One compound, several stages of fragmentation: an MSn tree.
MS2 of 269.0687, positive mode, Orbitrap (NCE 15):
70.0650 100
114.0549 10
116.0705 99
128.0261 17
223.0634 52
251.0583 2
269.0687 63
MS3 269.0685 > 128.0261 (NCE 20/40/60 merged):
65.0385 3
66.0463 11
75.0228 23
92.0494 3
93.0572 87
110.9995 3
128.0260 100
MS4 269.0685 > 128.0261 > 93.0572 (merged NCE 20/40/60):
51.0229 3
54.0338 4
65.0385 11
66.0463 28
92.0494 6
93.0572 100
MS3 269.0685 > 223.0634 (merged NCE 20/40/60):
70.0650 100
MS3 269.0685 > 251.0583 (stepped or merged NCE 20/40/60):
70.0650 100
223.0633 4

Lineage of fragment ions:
C12H14ClN2O3+ -(C6H7NO3)-> C6H7ClN+ -(Cl)-> C6H7N+
C12H14ClN2O3+ -(CH2O2)-> C11H12ClN2O+
C12H14ClN2O3+ -(H2O)-> C12H12ClN2O2+
1. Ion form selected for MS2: [M+H]+
2. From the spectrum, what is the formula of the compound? C12H13ClN2O3
3. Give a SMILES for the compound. O=C(O)C1CCCN1C(=O)Nc1cccc(Cl)c1
